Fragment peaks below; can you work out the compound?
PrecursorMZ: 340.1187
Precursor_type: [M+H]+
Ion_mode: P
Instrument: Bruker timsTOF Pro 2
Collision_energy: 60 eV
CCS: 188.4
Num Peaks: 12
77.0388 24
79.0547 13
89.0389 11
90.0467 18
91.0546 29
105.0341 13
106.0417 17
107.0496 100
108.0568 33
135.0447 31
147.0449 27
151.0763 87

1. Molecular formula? C19H17NO5
2. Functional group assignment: amide; methoxy; benzene ring
3. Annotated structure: COc1ccc(CNC(=O)c2cc(=O)c3ccccc3o2)cc1OC
